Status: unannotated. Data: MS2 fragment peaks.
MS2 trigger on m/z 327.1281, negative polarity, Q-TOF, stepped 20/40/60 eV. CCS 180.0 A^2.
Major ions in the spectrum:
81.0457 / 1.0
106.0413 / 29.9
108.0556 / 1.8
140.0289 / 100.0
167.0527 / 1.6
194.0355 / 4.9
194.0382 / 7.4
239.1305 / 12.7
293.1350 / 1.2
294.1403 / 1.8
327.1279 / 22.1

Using [M-H]-, the arithmetic 327.1281 + 1.0073 gives 328.1354 Da for M.
Accurate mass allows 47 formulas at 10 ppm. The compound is C17H20N4OS (-1.2 ppm, 10 rings plus double bonds).
Formulas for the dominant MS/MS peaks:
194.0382 C8H8N3OS-, loss of C9H11N
140.0289 C5H6N3S-, loss of C12H13NO
106.0413 C5H4N3-, loss of C12H15NOS
Matched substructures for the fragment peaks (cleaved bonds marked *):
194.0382 *C(=O)C(C)Sc1nc(C)cc(N)n1
140.0289 *Sc1nc(C)cc(N)n1
106.0413 *c1nc(C)cc(N)n1
This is 2-[(4-amino-6-methylpyrimidin-2-yl)sulfanyl]-1-(1,2,3,4-tetrahydroisoquinolin-2-yl)propan-1-one (C17H20N4OS): Cc1cc(N)nc(SC(C)C(=O)N2CCc3ccccc3C2)n1
